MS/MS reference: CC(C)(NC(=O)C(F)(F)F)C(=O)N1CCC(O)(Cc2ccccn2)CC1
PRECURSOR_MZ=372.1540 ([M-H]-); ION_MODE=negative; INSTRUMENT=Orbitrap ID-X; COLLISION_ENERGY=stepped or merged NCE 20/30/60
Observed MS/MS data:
[41.9983 [83] 68.9955 [930] 92.0502 [999] 127.0510 [719] 197.0536 [632] 220.1084 [48] 279.0955 [793] 372.1536 [856]]
